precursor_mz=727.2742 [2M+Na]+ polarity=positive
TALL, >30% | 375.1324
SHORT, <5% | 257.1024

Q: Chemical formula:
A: C20H20N2O4
Q: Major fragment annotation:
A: 375.1324 C20H20N2NaO4+
Q: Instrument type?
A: Bruker timsTOF Pro 2
Q: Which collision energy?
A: 20/40/60 eV combined
Q: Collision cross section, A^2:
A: 263.5
